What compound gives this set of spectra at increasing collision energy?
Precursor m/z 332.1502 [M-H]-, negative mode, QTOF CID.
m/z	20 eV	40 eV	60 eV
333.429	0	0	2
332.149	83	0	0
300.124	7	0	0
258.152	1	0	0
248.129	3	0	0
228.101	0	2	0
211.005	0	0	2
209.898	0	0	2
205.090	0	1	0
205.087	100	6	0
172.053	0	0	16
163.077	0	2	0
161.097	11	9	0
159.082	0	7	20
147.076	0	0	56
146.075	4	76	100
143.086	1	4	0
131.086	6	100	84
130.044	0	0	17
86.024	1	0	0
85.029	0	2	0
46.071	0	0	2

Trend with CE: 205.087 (C12H13O3-) dominant early, 146.075 (C10H10O-) dominant late.
{"fragments": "205.087 C12H13O3-, 172.053 C11H8O2-, 161.097 C11H13O-, 159.082 C11H11O-, 146.075 C10H10O-, 131.086 C10H11-, 130.044 C9H6O-", "formula": "C18H23NO5", "smiles": "COc1cc(C2(C(=O)N3CCOC(CC(=O)O)C3)CC2)ccc1C"}
